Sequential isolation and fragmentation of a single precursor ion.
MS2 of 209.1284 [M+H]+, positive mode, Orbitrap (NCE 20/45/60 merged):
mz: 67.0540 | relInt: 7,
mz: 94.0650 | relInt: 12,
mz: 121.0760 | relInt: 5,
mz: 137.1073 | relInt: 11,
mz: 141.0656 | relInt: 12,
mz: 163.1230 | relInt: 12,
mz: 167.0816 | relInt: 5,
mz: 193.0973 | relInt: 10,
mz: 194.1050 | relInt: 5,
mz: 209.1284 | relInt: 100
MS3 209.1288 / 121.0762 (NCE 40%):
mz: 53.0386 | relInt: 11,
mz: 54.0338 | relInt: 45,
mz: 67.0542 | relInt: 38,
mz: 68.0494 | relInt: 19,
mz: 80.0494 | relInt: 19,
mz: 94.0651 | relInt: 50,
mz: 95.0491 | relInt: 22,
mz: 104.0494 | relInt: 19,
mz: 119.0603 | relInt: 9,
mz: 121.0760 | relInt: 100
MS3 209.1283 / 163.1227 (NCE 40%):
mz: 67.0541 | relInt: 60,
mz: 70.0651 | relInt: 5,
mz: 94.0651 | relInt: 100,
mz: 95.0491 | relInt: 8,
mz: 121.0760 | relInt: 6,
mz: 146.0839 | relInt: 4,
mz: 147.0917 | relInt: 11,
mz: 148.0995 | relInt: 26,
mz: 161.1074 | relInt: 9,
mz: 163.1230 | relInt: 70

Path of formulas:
C11H17N2O2+, minus C4H8O2 gives C7H9N2+
C11H17N2O2+, minus CH2O2 gives C10H15N2+
Chemical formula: C11H16N2O2
Top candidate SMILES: CC(C)c1nc2c([nH]1)CC(C(=O)O)CC2
